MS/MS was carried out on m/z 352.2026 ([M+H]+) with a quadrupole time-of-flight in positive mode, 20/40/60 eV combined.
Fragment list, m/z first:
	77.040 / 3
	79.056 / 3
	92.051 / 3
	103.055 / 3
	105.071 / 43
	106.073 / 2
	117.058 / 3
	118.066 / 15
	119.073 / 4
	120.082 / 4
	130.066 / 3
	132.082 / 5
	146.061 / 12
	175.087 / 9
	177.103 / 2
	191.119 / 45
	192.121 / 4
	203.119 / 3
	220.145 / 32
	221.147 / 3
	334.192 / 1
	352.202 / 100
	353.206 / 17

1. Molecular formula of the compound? C21H25N3O2
2. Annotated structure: CCN1C(=O)CC(CNC(=O)Cc2ccccc2C)C1c1cccnc1
